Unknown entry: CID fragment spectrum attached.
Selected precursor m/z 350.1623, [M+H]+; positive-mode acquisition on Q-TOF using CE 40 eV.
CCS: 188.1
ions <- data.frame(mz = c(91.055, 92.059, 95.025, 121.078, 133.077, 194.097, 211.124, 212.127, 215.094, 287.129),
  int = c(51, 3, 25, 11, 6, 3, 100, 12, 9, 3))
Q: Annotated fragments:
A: 211.124 C14H15N2+; 95.025 C4H3N2O+; 91.055 C7H7+
Q: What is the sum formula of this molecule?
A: C19H19N5O2
Q: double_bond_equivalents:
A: 13
Q: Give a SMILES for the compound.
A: NC(=O)CN(Cc1ccccc1)c1cccc(NC(=O)c2cnc[nH]2)c1
